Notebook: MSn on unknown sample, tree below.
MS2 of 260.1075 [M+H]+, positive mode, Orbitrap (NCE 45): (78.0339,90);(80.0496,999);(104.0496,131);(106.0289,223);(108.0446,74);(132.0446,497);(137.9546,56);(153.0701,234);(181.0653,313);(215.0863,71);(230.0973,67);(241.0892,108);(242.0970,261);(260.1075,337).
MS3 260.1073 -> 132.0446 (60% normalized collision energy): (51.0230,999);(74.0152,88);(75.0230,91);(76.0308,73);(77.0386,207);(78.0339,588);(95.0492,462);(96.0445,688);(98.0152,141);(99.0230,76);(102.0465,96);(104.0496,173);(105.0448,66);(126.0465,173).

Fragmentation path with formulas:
C18H14NO+ -(C10H8)-> C8H6NO+
What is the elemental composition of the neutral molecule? C18H13NO. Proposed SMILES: c1(C(=O)C=Cc2ccc3ccccc3c2)cccnc1.
